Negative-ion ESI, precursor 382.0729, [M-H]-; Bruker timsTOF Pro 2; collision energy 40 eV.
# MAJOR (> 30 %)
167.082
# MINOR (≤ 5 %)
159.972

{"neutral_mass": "383.0803", "fragments": "167.082 C8H11N2O2-", "formula": "C17H19Cl2N3O3", "rdbe": "9", "smiles": "O=C(CCN1C(=O)NC2(CCCCC2)C1=O)Nc1ccc(Cl)cc1Cl"}
